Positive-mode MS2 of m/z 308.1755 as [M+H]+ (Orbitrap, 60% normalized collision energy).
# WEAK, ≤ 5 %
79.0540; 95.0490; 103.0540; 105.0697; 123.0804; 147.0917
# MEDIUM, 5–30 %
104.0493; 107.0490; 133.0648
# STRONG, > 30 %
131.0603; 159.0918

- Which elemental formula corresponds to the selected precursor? C19H22N3O+
- m/z 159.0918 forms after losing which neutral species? C9H11NO
- Which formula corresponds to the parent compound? C19H21N3O
- Structure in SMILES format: c1ccc2c(CNC(=O)c3cc(C)cc(C)c3)nn(CC)c2c1
